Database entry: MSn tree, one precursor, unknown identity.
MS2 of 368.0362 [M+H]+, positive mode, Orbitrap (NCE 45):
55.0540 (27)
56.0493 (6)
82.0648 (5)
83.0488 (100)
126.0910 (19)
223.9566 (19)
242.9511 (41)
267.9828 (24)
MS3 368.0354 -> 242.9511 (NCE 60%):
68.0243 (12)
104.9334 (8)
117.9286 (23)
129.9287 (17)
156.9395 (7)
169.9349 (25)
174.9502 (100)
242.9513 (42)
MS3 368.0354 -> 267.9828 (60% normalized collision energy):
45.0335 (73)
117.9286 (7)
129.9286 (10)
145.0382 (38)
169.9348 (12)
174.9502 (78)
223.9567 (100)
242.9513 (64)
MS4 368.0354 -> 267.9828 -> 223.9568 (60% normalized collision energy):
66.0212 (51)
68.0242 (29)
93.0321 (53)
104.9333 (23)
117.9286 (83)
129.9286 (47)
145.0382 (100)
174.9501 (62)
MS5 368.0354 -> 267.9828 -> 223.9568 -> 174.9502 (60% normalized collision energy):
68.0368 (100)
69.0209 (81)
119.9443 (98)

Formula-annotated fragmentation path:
C13H15BrN5O3+ -(C5H8O2)-> C8H7BrN5O+ -(C2H4O)-> C6H3BrN5+
Q: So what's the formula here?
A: C13H14BrN5O3
Q: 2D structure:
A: O=C(c1nc2ncc(Br)cn2n1)N1CCOCC12CCOC2
